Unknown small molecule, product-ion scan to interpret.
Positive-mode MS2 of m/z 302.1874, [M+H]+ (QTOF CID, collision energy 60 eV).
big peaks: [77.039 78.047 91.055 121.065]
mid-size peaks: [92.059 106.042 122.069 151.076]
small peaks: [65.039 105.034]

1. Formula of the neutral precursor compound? C17H23N3O2
2. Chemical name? 4-{1-[(2,4-dimethoxyphenyl)methyl]pyrrolidin-2-yl}-1-methyl-1H-pyrazole
3. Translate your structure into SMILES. c1(CN2CCCC2c2cnn(C)c2)ccc(OC)cc1OC
